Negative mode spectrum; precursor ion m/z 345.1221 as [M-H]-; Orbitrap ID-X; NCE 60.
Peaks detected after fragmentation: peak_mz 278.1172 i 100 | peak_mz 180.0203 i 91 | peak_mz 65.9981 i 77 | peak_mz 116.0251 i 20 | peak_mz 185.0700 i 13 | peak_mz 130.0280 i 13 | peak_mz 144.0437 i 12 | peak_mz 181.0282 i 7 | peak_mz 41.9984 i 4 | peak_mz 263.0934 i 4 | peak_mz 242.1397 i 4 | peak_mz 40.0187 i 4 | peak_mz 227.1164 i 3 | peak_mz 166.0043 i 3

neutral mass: 346.1309
candidate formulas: C14H15FN8O2 (-2.4 ppm), C11H24FN2O7P (-3.3 ppm), C16H24ClFN2OS (+3.4 ppm), C15H24FN2O2PS (+3.9 ppm), C16H19ClN6O (-4.4 ppm); 37 CHNOPSFCl formulas within 5 ppm
formula: C16H19ClN6O
diagnostic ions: 41.9984 = cyanate
smiles: CC1CCN(C(=O)CC#N)CC1N(C)c1nc(Cl)nc2[nH]ccc12
